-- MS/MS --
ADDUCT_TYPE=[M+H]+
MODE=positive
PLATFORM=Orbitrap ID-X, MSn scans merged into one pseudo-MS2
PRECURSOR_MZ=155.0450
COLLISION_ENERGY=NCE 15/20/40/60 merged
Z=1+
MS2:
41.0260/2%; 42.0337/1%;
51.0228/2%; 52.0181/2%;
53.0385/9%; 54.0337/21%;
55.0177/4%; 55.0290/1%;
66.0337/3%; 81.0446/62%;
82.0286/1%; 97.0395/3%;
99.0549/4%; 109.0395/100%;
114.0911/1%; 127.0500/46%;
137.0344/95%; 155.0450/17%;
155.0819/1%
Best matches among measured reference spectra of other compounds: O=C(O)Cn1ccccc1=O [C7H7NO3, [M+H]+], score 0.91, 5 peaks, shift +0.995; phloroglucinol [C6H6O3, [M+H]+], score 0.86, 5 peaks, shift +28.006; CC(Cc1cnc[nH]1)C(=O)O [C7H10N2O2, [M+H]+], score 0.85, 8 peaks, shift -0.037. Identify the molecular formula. C6H6N2O3. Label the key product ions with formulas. 137.0344 C6H5N2O2+, 109.0395 C5H5N2O+, 81.0446 C4H5N2+. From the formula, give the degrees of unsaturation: 5. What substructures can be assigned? carboxylic acid. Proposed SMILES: O=C(O)Cc1ccn[nH]c1=O.
